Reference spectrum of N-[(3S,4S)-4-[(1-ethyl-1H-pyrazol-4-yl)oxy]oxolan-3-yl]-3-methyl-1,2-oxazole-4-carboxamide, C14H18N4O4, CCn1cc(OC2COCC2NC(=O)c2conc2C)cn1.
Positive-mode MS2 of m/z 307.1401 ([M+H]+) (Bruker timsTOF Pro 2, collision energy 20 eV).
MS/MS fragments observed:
110.025  42.6
125.072  13.4
153.067  13.2
163.088  23.6
181.098  80.3
198.124  8.4
289.130  20.8
307.141  100.0
Collision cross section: 171.6
